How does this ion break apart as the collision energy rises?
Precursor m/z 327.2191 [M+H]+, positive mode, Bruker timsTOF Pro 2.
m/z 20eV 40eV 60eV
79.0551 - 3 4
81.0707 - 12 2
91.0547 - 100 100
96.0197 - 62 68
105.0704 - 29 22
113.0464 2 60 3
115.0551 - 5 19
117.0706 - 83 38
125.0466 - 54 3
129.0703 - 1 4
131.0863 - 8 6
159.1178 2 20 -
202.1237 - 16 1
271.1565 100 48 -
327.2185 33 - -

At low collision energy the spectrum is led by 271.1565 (C15H19N4O+); at high energy, 91.0547 (C7H7+) takes over.
fragments	271.1565 C15H19N4O+, 202.1237 C13H16NO+, 159.1178 C12H15+, 125.0466 C4H5N4O+, 117.0706 C9H9+, 115.0551 C9H7+, 105.0704 C8H9+, 96.0197 C3H2N3O+
formula	C19H26N4O
smiles	CC1(c2ccccc2)CCCN(C(=O)c2ncn(C(C)(C)C)n2)C1
